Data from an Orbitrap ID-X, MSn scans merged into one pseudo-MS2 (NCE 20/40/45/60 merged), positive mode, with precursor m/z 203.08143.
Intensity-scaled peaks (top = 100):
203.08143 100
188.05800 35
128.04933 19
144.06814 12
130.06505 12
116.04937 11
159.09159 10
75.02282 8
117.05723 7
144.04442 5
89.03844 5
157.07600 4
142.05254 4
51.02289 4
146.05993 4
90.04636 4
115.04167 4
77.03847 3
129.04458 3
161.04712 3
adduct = [M+H]+
neutral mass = 202.0742
candidate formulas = C11H10N2O2 (-0.4 ppm), C8H14ClF3 (+2.7 ppm), C6H11ClN6 (+3.9 ppm), C6H13F3N2S (-5.0 ppm)
formula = C11H10N2O2
fragments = 188.05800 C10H8N2O2+, 159.09159 C10H11N2+, 144.06814 C9H8N2+, 130.06505 C9H8N+, 128.04933 C9H6N+
groups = carboxylic acid, benzene ring, pyridine
smiles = c1cccc2c(C(=O)O)cc(NC)nc12
